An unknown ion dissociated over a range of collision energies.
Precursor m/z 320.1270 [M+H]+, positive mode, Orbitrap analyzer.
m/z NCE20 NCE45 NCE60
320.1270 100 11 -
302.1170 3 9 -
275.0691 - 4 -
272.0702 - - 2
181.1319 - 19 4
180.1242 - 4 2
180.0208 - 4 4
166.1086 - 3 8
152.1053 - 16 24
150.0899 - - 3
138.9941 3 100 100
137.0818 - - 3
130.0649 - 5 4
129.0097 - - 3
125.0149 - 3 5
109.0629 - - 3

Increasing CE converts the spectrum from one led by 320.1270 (C15H19ClN5O+) to one led by 138.9941 (C7H4ClO+).
- Which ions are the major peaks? 181.1319 C8H15N5+, 152.1053 C7H12N4+, 138.9941 C7H4ClO+
- Neutral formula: C15H18ClN5O
- Structure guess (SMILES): N(C)(C)c1ncc(NC(=O)c2ccccc2Cl)c(N(C)C)n1
